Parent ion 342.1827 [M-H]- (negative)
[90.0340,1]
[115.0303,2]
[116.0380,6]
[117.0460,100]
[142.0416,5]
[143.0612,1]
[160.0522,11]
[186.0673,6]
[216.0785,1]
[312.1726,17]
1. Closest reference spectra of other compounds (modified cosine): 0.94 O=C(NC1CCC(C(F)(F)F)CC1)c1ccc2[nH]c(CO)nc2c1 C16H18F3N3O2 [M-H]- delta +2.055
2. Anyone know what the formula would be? C19H25N3O3
3. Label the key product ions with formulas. 312.1726 C18H22N3O2-; 186.0673 C10H8N3O-; 160.0522 C8H6N3O-; 117.0460 C7H5N2-; 116.0380 C7H4N2-
4. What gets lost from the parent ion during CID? CH2O (formaldehyde) to 312.1726
5. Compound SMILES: O=C(NC1CCOC2(CCCCC2)C1)c1ccc2[nH]c(CO)nc2c1
6. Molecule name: 2-(hydroxymethyl)-N-{1-oxaspiro[5.5]undecan-4-yl}-1H-1,3-benzodiazole-5-carboxamide
7. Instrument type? Bruker timsTOF Pro 2
8. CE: 60 eV
9. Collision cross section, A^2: 196.5
